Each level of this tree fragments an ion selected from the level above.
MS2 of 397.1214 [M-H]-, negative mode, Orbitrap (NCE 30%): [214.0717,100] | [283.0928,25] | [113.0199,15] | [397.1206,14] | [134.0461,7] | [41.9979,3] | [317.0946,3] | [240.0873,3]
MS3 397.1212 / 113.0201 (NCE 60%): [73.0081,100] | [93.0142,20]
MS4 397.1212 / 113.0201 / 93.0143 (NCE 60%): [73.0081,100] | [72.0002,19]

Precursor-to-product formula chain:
C19H15F2N6O2-, minus C13H12N6O2 gives C6H3F2-, minus FH gives C6H2F-
1. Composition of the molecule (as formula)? C19H16F2N6O2
2. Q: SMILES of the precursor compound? c1cc(C(=O)NCCn2ncc3c(NCc4ccco4)ncnc32)c(F)cc1F
